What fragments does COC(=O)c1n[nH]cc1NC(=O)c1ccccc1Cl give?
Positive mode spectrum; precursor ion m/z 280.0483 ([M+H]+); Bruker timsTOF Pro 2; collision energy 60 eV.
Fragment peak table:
Tall: [111.0004]
Medium: [138.9950, 75.0233, 139.0072, 136.0145]
Short: [93.0332, 74.0159]
Ion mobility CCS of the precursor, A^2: 240.8
